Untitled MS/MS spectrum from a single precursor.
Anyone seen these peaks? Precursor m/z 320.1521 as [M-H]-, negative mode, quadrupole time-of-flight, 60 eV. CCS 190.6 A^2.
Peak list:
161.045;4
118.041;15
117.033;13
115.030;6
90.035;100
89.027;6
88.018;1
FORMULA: C18H19N5O
SMILES: O=C(NC1CCN(c2ccccc2)CC1)c1ccc2[nH]nnc2c1
